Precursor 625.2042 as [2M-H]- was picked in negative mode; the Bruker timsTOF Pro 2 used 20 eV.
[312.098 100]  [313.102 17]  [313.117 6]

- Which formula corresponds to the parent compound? C16H15N3O4
